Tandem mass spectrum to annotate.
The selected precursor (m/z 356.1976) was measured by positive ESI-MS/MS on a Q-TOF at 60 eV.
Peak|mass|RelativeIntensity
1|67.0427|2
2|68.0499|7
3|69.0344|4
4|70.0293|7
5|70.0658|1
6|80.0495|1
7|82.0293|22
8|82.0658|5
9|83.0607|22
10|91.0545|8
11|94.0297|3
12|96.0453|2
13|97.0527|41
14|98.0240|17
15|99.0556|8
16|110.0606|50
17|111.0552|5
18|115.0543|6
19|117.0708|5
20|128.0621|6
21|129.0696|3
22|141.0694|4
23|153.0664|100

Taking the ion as [M+H]+, the neutral mass is 356.1976 - 1.0073 = 355.1903 Da.
Even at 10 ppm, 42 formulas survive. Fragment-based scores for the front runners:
C20H25N3O3 +2.1 ppm, 100%
C14H26N7O2P +5.0 ppm, 100%
C13H22FN9O2 +6.4 ppm, 100%
Candidate C20H25N3O3 preferred (+2.1 ppm, RDBE 10); candidates such as C14H26N7O2P achieve the same coverage only with more heteroatom kinds.
Key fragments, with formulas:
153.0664 C7H9N2O2+, loss of C13H17NO
110.0606 C6H8NO+, loss of C14H18N2O2
99.0556 C4H7N2O+, loss of C16H19NO2
97.0527 C5H7NO+, loss of C15H19N2O2
91.0545 C7H7+, loss of C13H19N3O3; benzyl/tropylium
83.0607 C4H7N2+, loss of C16H19NO3
82.0293 C4H4NO+, loss of C16H22N2O2
Bond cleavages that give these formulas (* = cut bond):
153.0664 *C(=O)NCCc1cc(C)no1
110.0606 *CCc1cc(C)no1
97.0527 *Cc1cc(C)no1
91.0545 *C(*)c1ccccc1
Taken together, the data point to N-[2-(3-methyl-1,2-oxazol-5-yl)ethyl]-1-phenyl-7-oxa-2-azaspiro[3.5]nonane-2-carboxamide (C20H25N3O3; Cc1cc(CCNC(=O)N2CC3(CCOCC3)C2c2ccccc2)on1).
